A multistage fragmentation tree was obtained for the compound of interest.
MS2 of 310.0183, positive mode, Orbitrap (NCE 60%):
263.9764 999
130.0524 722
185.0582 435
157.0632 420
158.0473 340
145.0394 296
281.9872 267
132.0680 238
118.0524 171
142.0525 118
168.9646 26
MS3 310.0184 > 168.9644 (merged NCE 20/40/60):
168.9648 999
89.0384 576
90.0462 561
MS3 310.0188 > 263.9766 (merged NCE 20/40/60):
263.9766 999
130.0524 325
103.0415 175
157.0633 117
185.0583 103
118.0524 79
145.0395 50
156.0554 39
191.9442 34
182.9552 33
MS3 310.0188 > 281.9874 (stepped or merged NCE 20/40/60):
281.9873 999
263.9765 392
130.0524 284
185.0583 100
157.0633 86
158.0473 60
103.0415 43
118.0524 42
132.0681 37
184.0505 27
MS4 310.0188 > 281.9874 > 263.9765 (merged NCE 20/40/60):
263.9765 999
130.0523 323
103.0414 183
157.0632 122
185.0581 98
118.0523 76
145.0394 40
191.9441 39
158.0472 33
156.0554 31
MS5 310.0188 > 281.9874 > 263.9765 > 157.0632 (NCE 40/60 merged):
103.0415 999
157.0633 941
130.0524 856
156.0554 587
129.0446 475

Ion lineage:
C12H13BrN3O2+ -(C2H6O)-> C10H7BrN3O+
C12H13BrN3O2+ -(C2H4)-> C10H9BrN3O2+ -(H2O)-> C10H7BrN3O+ -(CBrO)-> C9H7N3+
adduct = [M+H]+
formula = C12H12BrN3O2
smiles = CCOC(=O)c1cnn(-c2cccc(Br)c2)c1N
